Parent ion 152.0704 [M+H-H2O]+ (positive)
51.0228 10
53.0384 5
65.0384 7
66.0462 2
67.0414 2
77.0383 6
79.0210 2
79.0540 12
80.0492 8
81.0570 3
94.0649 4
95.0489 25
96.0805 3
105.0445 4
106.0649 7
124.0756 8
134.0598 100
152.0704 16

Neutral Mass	169.0739
Formula	C8H11NO3
Np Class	Alkaloids > Nicotinic acid alkaloids > Pyridine alkaloids
Groups	alcohol, pyridine
Smiles	Cc1ncc(CO)c(CO)c1O
Name	pyridoxine
Reported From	Homo sapiens, Escherichia coli
Instrument	Orbitrap ID-X, MSn scans merged into one pseudo-MS2
Collision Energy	stepped or merged NCE 20/30/40/60
